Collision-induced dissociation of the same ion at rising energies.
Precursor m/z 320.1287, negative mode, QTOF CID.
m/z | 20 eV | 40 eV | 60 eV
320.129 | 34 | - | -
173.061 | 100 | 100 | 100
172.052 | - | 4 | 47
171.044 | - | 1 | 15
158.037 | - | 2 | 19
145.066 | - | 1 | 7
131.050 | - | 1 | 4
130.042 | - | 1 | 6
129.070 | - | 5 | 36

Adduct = [M-H]-
Fragments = 173.061 C11H9O2-, 172.052 C11H8O2-, 171.044 C11H7O2-, 158.037 C10H6O2-, 129.070 C10H9-
Formula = C20H19NO3
Smiles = O=c1cc(C(=O)Nc2c(C)cccc2C)oc2c(C)c(C)ccc12
